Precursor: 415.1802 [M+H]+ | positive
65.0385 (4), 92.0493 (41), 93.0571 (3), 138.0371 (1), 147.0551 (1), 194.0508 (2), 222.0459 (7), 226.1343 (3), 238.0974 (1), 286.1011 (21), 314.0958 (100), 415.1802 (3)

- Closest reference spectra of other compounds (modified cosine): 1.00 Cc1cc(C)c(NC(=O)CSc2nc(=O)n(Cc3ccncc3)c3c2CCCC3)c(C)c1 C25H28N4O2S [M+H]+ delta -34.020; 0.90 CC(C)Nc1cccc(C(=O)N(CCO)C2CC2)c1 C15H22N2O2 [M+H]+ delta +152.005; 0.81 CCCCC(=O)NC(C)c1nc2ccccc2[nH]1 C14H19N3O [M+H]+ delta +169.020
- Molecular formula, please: C21H26N4O3S
- Note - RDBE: 11
- SMILES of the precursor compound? O=C(CSc1nc(=O)n(Cc2ccncc2)c2c1CCCC2)NCC1CCCO1
- Which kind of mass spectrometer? Orbitrap ID-X
- Which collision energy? stepped or merged NCE 15/20/60
